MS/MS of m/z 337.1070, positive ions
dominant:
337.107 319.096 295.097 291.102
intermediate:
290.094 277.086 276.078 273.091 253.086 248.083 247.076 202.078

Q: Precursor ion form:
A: [M+H]+
Q: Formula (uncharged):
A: C20H16O5
Q: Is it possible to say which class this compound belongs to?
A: Phenylpropanoids and polyketides / Angucyclines
Q: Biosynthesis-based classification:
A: Polyketides > Polycyclic aromatic polyketides > Angucyclines
Q: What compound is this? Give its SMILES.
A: COc1cccc2c1C(=O)c1ccc3c(c1C2=O)C(=O)CC(C)(O)C3
Q: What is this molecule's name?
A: 8-O-methyltetrangomycin
Q: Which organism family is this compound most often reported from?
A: Streptomycetaceae
Q: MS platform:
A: Orbitrap ID-X, MSn scans merged into one pseudo-MS2
Q: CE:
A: NCE 20/30/40/60 merged
